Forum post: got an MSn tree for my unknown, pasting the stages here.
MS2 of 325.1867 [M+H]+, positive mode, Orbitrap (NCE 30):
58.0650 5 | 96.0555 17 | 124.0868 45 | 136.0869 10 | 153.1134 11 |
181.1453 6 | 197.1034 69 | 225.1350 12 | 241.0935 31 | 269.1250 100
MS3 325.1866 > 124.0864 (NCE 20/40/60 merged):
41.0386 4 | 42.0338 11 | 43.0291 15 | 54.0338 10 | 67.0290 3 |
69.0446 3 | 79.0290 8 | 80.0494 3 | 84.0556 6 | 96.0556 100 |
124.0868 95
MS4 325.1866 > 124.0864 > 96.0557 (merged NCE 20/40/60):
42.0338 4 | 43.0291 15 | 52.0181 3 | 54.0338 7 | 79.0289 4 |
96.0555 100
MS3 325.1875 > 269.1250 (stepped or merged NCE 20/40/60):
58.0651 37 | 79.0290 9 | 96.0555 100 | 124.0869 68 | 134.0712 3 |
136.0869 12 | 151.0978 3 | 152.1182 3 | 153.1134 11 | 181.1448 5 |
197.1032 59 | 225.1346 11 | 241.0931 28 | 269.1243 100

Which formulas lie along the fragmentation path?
C15H25N4O4+ -(C9H15NO4)-> C6H10N3+ -(C2H4)-> C4H6N3+
C15H25N4O4+ -(C4H8)-> C11H17N4O4+
Formula: C15H24N4O4
Class: Organoheterocyclic compounds / Pyrrolopyrazoles
Smiles: O=C(OC(C)(C)C)N1Cc2c(N)nn(C(=O)OCC)c2C1(C)C
